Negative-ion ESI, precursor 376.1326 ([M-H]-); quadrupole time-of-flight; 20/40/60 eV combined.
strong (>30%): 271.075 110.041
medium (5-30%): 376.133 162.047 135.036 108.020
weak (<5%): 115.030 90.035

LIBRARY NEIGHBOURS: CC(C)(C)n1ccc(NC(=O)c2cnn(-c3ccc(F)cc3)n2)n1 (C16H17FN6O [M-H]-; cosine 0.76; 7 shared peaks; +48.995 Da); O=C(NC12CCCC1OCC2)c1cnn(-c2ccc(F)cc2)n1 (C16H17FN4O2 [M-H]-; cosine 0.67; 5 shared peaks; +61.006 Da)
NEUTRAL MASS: 377.1400
FORMULA: C19H16FN7O
FRAGMENTS: 271.075 C12H8FN6O-, 162.047 C8H5FN3-, 108.020 C4H2N3O-
SMILES: O=C(Nc1ccn(CCc2ccncc2)n1)c1cnn(-c2ccc(F)cc2)n1
NAME: 2-(4-fluorophenyl)-N-{1-[2-(pyridin-4-yl)ethyl]-1H-pyrazol-3-yl}-2H-1,2,3-triazole-4-carboxamide
